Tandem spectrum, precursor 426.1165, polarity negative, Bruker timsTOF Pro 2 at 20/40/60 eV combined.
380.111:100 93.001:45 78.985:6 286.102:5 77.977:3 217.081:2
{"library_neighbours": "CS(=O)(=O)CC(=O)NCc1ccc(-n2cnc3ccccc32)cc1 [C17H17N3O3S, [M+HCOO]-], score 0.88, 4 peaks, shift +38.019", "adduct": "[M+HCOO]-", "neutral_mass": "381.1181", "formula": "C17H23N3O3S2", "precursor_ion": "C18H24N3O5S2-", "fragments": "380.111 C17H22N3O3S2-, 286.102 C15H16N3OS-, 93.001 C2H5O2S-, 78.985 CH3O2S-, 77.977 CH2O2S-", "smiles": "CC(CS(C)(=O)=O)NC(=O)N1CCC(c2nc3ccccc3s2)CC1"}
